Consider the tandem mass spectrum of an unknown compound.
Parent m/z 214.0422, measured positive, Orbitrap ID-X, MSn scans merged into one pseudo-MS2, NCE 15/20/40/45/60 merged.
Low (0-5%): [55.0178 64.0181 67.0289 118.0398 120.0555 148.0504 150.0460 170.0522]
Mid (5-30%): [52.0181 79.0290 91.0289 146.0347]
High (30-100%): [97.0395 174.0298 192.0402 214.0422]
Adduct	[M+H]+
Fragments	174.0298 C8H4N3O2+; 150.0460 C7H5FN3+; 148.0504 C7H6N3O+; 146.0347 C7H4N3O+; 118.0398 C6H4N3+
Formula	C8H5F2N3O2
Smiles	O=C(O)c1c(C(F)F)nc2cnccn12
